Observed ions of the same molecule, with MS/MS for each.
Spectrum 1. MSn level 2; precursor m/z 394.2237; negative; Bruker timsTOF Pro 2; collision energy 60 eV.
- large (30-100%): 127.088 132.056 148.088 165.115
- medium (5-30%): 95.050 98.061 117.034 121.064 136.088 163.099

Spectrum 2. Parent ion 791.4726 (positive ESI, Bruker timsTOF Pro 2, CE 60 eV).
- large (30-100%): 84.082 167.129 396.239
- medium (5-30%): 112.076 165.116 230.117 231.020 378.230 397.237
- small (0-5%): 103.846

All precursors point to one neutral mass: 395.2310 from 394.2237 as [M-H]-, 395.2327 from 791.4726 as [2M+H]+.
Empirical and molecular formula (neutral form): C22H29N5O2
Main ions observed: from the [M-H]- precursor, 165.115 C8H13N4-, 148.088 C8H10N3-, 132.056 C7H6N3-, 127.088 C6H11N2O-, 95.050 C6H7O-
Give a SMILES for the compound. Cc1nc(C2CCCCN2C(=O)C2CCCN(C(=O)Cc3ccccc3)C2)n[nH]1
